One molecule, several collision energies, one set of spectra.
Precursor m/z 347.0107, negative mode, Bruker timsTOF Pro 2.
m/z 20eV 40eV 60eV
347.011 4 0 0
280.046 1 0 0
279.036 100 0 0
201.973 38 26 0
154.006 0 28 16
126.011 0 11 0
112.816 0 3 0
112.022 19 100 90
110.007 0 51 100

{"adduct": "[M-H]-", "formula": "C13H14ClFN2O2S2", "smiles": "Cc1cnc(CCNS(=O)(=O)Cc2cc(Cl)ccc2F)s1", "name": "1-(5-chloro-2-fluorophenyl)-N-[2-(5-methyl-1,3-thiazol-2-yl)ethyl]methanesulfonamide"}
